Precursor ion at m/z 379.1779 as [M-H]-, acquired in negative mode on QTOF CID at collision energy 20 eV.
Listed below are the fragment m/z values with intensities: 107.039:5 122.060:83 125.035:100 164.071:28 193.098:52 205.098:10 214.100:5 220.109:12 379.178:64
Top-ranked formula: C21H24N4O3
Structure, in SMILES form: CCc1ccc(-c2noc(CN(C)CC(=O)Nc3cccc(OC)c3)n2)cc1
